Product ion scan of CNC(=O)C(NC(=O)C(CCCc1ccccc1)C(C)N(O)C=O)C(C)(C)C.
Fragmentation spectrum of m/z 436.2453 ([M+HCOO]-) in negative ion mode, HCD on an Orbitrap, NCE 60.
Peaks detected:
strong (>30%): 44.9978 60.0087 112.0276 143.1188 169.0981
medium (5-30%): 41.9981 57.9930
